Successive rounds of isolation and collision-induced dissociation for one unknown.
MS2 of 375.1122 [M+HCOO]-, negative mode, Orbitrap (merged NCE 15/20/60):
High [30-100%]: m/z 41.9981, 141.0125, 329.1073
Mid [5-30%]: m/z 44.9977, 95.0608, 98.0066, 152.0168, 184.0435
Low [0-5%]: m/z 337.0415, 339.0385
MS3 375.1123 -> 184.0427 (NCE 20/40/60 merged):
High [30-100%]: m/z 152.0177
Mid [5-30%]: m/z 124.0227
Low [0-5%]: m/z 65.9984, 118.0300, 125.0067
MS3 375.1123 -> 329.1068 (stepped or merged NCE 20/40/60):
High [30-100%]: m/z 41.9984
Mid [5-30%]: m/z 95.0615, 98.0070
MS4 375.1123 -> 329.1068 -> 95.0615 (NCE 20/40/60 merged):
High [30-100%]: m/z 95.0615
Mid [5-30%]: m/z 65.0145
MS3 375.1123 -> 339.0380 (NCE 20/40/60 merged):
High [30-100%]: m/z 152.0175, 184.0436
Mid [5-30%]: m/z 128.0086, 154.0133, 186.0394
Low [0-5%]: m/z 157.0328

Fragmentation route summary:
C17H19N4O4S- -(CH2O2)-> C16H17N4O2S- -(C11H10N2O2S)-> C5H7N2-
State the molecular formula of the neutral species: C16H18N4O2S. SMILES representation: Cc1cc(C)n(C(CNC(=O)Nc2cccs2)c2ccco2)n1.
